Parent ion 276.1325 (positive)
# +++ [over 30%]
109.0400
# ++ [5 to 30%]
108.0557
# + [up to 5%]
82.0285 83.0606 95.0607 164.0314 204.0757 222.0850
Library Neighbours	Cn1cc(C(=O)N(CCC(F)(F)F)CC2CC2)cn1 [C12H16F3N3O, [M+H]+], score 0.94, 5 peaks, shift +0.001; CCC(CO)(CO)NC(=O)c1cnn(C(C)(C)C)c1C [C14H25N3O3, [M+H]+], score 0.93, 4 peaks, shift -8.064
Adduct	[M+H]+
Formula	C12H16F3N3O
Precursor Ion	C12H17F3N3O+
Fragments	222.0850 C8H11F3N3O+; 109.0400 C5H5N2O+; 108.0557 C5H6N3+; 83.0606 C4H7N2+
Groups	amide, pyrazole, trifluoromethyl
Smiles	FC(F)(F)CCN(C(=O)c1cnn(C)c1)C1CCC1
Instrument	Bruker timsTOF Pro 2
Collision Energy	40 eV
Ccs	154.9
